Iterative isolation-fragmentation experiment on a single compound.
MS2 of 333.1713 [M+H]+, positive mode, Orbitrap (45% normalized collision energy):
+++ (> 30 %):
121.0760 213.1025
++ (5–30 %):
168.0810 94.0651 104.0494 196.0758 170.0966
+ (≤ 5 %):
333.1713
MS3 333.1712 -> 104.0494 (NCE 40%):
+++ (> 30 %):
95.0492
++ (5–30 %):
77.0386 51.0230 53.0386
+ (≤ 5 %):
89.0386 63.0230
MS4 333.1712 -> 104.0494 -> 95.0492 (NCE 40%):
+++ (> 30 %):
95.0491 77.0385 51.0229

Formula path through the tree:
C20H21N4O+ -(C13H15N3O)-> C7H6N+
formula: C20H20N4O
smiles: O=C(NC1CCc2nc[nH]c2C1)c1cc(C2CC2)nc2ccccc12
